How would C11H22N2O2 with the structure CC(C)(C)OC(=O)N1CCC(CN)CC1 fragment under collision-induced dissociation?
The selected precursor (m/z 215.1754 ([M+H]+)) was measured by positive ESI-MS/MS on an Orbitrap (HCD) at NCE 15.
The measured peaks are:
98.0962,21%(C6H12N+)  141.1022,4%(C7H13N2O+)  142.0862,98%(C7H12NO2+)  159.1128,100%(C7H15N2O2+)
